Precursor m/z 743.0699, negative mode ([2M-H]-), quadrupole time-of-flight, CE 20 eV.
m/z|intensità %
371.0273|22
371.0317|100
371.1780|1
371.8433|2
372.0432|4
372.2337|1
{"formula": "C15H11F3N2O4S", "rdbe": "10"}
